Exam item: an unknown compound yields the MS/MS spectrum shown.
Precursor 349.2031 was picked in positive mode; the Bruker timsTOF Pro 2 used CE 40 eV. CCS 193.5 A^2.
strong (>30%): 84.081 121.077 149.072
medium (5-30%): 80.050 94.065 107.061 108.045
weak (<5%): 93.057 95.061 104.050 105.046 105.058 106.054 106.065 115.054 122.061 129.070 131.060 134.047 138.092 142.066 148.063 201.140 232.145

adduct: [M+H]+
neutral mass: 348.1950
precursor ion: C21H25N4O+
fragments: 149.072 C8H9N2O+, 121.077 C7H9N2+, 94.065 C6H8N+, 84.081 C5H10N+, 80.050 C5H6N+
diagnostic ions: 84.081 = tetrahydropyridinium (piperidine type)
formula: C21H24N4O
rdbe: 12
groups: amide; nitrile; benzene ring; piperidine; pyrazole
smiles: Cn1cc(C2CC2C(=O)N2CCCCC2C(C#N)c2ccccc2)cn1
